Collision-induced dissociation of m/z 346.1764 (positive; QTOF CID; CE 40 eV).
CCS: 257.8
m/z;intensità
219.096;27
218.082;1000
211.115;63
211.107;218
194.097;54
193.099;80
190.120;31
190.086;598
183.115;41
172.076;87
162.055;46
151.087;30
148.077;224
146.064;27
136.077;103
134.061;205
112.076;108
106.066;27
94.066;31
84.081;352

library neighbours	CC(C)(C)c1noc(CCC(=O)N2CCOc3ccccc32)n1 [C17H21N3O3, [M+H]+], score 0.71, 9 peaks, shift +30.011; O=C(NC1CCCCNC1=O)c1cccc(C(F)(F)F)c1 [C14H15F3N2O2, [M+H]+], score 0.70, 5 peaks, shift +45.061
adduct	[M+H]+
neutral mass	345.1689
candidate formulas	C18H23N3O4 (+0.8 ppm), C16H28FN3S2 (-5.1 ppm), C9H28N7O3PS (-6.0 ppm), C17H26F2NO2P (+6.4 ppm); 48 CHNOPSFCl formulas within 10 ppm
formula	C18H23N3O4
fragments	218.082 C12H12NO3+, 190.086 C11H12NO2+, 84.081 C5H10N+
smiles	N1(C(=O)CCC(=O)NC2CCCCNC2=O)CCOc2ccccc21
